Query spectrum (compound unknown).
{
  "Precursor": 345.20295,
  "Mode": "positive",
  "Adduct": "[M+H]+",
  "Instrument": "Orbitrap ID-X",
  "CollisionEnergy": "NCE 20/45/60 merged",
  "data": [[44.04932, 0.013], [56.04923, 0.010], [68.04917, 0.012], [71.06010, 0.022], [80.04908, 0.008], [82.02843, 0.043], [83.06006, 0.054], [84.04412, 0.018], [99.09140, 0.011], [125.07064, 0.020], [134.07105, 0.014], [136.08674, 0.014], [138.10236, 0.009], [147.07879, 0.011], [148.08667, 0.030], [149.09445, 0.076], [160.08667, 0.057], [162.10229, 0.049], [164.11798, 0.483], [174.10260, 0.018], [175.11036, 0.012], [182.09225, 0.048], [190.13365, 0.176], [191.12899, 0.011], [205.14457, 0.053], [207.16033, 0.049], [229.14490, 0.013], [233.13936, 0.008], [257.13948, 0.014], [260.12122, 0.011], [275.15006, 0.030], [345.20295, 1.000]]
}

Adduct [M+H]+ -> M = 345.20295 - 1.0073 = 344.1957 Da
A 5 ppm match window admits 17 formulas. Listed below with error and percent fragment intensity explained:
C17H24N6O2 -1.2 ppm, 99%
C12H25ClN10 +1.3 ppm, 81%
C9H26ClFN10O -2.0 ppm, 37%
C14H25FN6O3 -4.5 ppm, 89%
C17H24N6O2 (-1.2 ppm, RDBE 9) gives the best fit to the product ions.
Observed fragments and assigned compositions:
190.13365 C11H16N3+, loss of C6H9N3O2
164.11798 C9H14N3+, loss of C8H11N3O2
160.08667 C9H10N3+, loss of C8H15N3O2
149.09445 C8H11N3+, loss of C9H14N3O2
83.06006 C4H7N2+, loss of C13H18N4O2
Matched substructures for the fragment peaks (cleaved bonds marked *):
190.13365 *CCN(CC*)c1ncnc(C)c1CC
83.06006 *N1CCN(*)CC1
The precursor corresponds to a C17H24N6O2 species with structure CCc1c(C)ncnc1N1CCN(c2cc(=O)n(C)c(=O)n2C)CC1.
